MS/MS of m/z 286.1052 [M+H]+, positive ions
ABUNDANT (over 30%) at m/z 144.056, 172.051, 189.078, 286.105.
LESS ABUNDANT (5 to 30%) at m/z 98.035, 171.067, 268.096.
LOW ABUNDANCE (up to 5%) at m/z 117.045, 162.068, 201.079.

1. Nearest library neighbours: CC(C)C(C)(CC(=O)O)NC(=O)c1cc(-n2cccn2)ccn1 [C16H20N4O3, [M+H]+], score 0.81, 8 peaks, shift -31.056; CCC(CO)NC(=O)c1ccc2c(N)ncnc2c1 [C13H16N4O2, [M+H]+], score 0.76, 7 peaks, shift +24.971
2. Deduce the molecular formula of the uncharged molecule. C12H11N7O2
3. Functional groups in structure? amide; pyridine; pyrazole
4. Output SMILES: O=C(NCc1n[nH]c(=O)[nH]1)c1cccc(-n2cccn2)n1
5. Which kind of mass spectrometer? Bruker timsTOF Pro 2
6. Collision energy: 20 eV
7. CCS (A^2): 158.7
